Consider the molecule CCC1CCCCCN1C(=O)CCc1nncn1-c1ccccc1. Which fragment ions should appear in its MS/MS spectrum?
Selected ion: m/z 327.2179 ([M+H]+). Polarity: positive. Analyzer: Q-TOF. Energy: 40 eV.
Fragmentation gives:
(131.0612 2)
(146.0721 5) C8H8N3+
(158.0721 9) C9H8N3+
(172.0878 15) C10H10N3+
(200.0827 100) C11H10N3O+
Ion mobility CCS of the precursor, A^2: 183.9
